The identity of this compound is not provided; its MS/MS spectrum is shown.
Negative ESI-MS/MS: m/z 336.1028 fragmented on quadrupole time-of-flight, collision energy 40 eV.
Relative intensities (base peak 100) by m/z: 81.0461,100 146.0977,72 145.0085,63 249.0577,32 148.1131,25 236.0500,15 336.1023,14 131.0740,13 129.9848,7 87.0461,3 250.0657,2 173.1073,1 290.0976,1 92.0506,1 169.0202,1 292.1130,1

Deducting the [M-H]- adduct from the precursor gives 336.1028 + 1.0073 = 337.1101 Da.
67 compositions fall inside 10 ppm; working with C15H19N3O4S (+1.3 ppm; RDBE 8).
So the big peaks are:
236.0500 C10H10N3O2S-, loss of C5H8O2
148.1131 C10H14N-, loss of C5H4N2O4S
146.0977 C10H12N-, loss of C5H6N2O4S
145.0085 C4H5N2O2S-, loss of C11H13NO2
131.0740 C9H9N-, loss of C6H9N2O4S
129.9848 C3H2N2O2S-, loss of C12H16NO2
87.0461 C4H7O2-, loss of C11H11N3O2S
81.0461 C4H5N2-, loss of C11H13NO4S
Fragment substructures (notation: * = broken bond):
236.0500 *c1ccc(NS(=O)(=O)c2ccn(C)n2)cc1
148.1131 *Nc1ccc(CC(*)CC)cc1
146.0977 *Nc1ccc(CC(*)CC)cc1
145.0085 *S(=O)(=O)c1ccn(C)n1
Final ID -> CCC(Cc1ccc(NS(=O)(=O)c2ccn(C)n2)cc1)C(=O)O | C15H19N3O4S
